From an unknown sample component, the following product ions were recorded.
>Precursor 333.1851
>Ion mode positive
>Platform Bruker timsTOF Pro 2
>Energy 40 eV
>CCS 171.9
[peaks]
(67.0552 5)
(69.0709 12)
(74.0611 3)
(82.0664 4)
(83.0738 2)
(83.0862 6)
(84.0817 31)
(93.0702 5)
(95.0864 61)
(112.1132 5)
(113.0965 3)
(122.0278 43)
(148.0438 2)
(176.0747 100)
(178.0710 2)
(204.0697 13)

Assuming [M+H]+, subtracting the adduct gives 333.1851 - 1.0073 = 332.1778 Da for the neutral.
Tolerance 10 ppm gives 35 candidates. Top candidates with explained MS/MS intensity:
C14H26FN4O2P +0.2 ppm, 95%
C13H22F2N6O2 +1.8 ppm, 95%
C15H28N2O4S +2.5 ppm, 99%
C16H21FN6O +5.2 ppm, 99%
Fragment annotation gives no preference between C15H28N2O4S and C16H21FN6O; C15H28N2O4S is the formula (+2.5 ppm, RDBE 3).
Product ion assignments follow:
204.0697 C8H14NO3S+, loss of C7H15NO
176.0747 C7H14NO2S+, loss of C8H15NO2
122.0278 C3H8NO2S+, loss of C12H21NO2
95.0864 C7H11+, loss of C8H18N2O4S
84.0817 C5H10N+, loss of C10H19NO4S; tetrahydropyridinium (piperidine type)
Proposed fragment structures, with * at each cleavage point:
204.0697 *C(=O)C1CCN(S(=O)(=O)CC)CC1
176.0747 *C1CCN(S(=O)(=O)CC)CC1
84.0817 *C1CCN(*)CC1
The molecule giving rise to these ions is CCS(=O)(=O)N1CCC(C(=O)NC2CCOC(C)(C)C2)CC1 (C15H28N2O4S).
This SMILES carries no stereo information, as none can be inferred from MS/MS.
